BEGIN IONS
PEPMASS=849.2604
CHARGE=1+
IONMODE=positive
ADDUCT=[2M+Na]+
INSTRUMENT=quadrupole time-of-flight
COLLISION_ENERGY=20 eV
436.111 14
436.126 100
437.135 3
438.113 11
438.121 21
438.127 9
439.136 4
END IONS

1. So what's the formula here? C19H20ClN7O2
